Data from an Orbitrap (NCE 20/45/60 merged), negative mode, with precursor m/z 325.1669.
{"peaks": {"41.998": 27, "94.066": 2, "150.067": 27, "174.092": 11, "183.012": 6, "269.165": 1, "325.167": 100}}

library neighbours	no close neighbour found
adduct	[M-H]-
neutral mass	326.1743
formula	C18H22N4O2
fragments	174.092 C11H12NO-; 150.067 C7H8N3O-; 41.998 CNO-
smiles	O=C(c1ccc2c(c1)CCCC2)N1CCCCC1c1nc(=O)[nH][nH]1
